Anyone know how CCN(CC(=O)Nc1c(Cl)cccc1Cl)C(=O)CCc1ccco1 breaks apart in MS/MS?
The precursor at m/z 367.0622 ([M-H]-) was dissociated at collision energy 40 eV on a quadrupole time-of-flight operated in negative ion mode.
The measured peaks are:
118.032 9
159.971 48
227.051 3
245.024 100
303.094 3
